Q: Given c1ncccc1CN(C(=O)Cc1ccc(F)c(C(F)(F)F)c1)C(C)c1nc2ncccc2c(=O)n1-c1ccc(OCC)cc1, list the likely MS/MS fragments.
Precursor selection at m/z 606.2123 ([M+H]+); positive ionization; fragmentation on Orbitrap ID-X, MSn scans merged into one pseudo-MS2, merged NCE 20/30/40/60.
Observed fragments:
	65.0383 ... 0.17 [C5H5+]
	79.0413 ... 0.16
	92.0491 ... 0.21 [C6H6N+]
	93.0444 ... 0.56
	93.0569 ... 0.88
	94.0647 ... 0.13 [C6H8N+]
	121.0394 ... 0.45
	135.0913 ... 0.30 [C8H11N2+]
	211.0742 ... 0.14
	239.0691 ... 0.27
	240.0769 ... 1.00 [C13H10N3O2+]
	268.1081 ... 0.57 [C15H14N3O2+]
